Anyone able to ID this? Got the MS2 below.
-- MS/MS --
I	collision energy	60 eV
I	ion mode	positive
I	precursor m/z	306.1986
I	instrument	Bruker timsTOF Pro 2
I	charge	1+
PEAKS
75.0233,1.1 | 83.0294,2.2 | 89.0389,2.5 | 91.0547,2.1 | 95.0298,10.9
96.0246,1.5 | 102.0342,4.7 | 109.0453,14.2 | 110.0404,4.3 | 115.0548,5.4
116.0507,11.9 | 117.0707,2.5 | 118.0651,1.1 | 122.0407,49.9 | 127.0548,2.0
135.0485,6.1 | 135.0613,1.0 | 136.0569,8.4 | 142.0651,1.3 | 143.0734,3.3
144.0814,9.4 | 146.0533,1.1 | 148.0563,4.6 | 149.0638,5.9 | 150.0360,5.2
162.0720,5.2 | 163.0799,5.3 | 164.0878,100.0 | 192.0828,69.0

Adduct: [M+H]+
Formula: C17H24FN3O
Smiles: C(N)C1CCCC1NC(=O)c1ccc(N2CCCC2)c(F)c1
